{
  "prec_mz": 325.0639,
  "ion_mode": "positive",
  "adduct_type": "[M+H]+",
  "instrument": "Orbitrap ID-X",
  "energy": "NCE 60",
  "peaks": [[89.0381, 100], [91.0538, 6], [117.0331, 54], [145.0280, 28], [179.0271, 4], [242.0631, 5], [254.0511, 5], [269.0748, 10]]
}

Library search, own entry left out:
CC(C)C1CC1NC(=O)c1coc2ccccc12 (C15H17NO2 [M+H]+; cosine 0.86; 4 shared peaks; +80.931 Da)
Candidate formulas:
C7H16ClF2N4O4P (+0.1 ppm), C8H16Cl2F2N4O3 (-0.4 ppm), C17H12N2O3S (-0.7 ppm), C9H16N4O5S2 (+1.3 ppm); 45 CHNOPSFCl formulas within 5 ppm
Formula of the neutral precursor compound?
C17H12N2O3S
Count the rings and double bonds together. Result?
13
Proposed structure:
COc1ccc2c(c1)sc1nc(O)c(-c3ccccc3)c(=O)n12
